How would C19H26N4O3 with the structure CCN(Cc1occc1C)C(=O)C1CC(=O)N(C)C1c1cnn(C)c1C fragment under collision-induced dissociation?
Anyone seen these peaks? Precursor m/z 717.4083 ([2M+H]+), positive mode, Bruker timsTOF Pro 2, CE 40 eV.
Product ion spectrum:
TALL (30-100%):
95.0503 [C6H7O+] 138.1023 [C7H12N3+] 220.1094 [C11H14N3O2+] 263.1402 [C14H19N2O3+] 359.2089 [C19H27N4O3+]
MEDIUM (5-30%):
138.1167 [C8H14N2+] 189.1008 220.0985 [C12H14NO3+]
